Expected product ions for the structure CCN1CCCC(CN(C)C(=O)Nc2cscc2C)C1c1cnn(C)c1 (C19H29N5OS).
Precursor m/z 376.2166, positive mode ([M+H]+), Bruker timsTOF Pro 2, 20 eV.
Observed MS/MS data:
124.1127 (5) (C8H14N+)
135.0920 (7) (C8H11N2+)
183.0591 (12) (C8H11N2OS+)
192.1499 (31) (C11H18N3+)
194.1655 (21) (C11H20N3+)
206.1657 (100) (C12H20N3+)
237.2079 (16) (C13H25N4+)
376.2170 (61) (C19H30N5OS+)
Collision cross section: 191.6
